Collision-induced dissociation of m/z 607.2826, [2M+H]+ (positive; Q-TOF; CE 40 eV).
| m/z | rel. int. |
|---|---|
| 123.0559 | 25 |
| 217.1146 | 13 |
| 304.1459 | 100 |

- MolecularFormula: C16H18FN3O2
- Annotated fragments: 304.1459 C16H19FN3O2+; 123.0559 C6H7N2O+
- Substructures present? amide; benzene ring; morpholine; pyrazole; aryl fluoride
- Connectivity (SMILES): Cc1c(C(=O)N2CCOC(c3ccc(F)cc3)C2)cnn1C
